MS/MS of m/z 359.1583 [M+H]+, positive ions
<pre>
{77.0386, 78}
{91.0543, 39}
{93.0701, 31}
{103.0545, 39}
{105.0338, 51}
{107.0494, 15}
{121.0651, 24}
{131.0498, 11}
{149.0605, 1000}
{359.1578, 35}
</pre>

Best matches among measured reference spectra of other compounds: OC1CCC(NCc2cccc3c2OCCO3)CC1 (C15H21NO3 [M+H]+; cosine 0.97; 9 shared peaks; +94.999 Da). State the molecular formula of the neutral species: C17H21F3N2O3. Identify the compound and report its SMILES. CC(=O)N1CC(NCc2cccc3c2OCCO3)CCC1C(F)(F)F. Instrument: Bruker timsTOF Pro 2. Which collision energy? 20/40/60 eV combined. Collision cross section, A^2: 178.0.
